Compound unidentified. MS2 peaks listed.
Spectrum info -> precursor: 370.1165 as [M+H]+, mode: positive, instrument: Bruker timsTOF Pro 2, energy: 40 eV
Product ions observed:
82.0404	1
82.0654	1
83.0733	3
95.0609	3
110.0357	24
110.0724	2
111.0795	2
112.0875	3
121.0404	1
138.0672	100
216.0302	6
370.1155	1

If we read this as [M+H]+, the neutral should be 370.1165 - 1.0073 = 369.1092 Da.
Taking C12H18F3N5O3S from the 108 candidates at 10 ppm (+2.7 ppm error, RDBE 5).
Peak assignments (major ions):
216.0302 C6H9F3NO2S+, loss of C6H10N4O
83.0733 C5H9N+, loss of C7H10F3N4O3S
Observed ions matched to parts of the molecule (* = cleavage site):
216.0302 *C1CCN(S(=O)(=O)C(F)(F)F)CC1
83.0733 *C1CCN(*)CC1
Spectrum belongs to 3-(1-ethyl-1H-pyrazol-4-yl)-1-(1-trifluoromethanesulfonylpiperidin-4-yl)urea (C12H18F3N5O3S); structure given as CCn1cc(NC(=O)NC2CCN(S(=O)(=O)C(F)(F)F)CC2)cn1.
